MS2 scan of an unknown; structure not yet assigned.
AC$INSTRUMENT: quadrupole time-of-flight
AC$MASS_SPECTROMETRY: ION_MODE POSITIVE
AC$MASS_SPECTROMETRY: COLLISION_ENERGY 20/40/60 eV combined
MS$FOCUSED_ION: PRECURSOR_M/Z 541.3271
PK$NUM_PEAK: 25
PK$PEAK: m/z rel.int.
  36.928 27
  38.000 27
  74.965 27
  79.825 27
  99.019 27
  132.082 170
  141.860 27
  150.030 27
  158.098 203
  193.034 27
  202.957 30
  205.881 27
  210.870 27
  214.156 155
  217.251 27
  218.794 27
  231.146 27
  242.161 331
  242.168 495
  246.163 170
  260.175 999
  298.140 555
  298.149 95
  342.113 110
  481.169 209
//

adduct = [2M+Na]+
neutral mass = 259.1685
formula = C15H21N3O
rdbe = 7
smiles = n1(-c2c(C)cccc2C)cc(CC(C)(O)CC)nn1
